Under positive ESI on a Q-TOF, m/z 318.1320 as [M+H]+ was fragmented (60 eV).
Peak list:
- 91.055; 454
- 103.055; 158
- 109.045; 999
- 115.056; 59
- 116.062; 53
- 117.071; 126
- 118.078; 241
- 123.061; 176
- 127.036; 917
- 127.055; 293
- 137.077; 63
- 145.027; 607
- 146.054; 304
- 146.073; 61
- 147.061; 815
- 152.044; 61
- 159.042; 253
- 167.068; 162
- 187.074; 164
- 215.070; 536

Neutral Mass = 317.1239
Precursor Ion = C15H19F3NO3+
Fragments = 215.070 C13H11O3+, 187.074 C10H10F3+, 146.073 C10H10O+, 118.078 C9H10+, 116.062 C9H8+
Formula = C15H18F3NO3
Rdbe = 6
Groups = carboxylic acid, amide, benzene ring, trifluoromethyl
Smiles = CN(CCC(=O)O)C(=O)c1ccc(C(C)(C)C(F)(F)F)cc1
